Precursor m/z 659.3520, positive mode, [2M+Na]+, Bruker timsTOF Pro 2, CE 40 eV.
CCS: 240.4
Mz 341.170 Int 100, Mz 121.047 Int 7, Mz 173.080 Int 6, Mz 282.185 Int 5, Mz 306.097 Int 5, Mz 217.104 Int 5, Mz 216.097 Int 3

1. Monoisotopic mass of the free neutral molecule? 318.1804
2. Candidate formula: C15H22N6O2
3. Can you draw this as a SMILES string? Cc1nn(C)c(C)c1OCC(=O)N1CCCCC1c1nc[nH]n1
4. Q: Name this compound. 1-[2-(1H-1,2,4-triazol-3-yl)piperidin-1-yl]-2-[(1,3,5-trimethyl-1H-pyrazol-4-yl)oxy]ethan-1-one
